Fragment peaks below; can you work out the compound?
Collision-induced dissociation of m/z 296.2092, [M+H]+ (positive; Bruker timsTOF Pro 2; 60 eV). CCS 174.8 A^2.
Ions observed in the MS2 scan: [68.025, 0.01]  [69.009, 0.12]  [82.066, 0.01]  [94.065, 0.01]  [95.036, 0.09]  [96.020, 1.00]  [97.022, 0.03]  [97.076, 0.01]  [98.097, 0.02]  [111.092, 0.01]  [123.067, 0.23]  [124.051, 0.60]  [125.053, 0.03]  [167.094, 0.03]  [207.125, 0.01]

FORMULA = C14H25N5O2
SMILES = CCn1ncc(C(=O)N2CCN(CC(C)(C)O)CC2C)n1
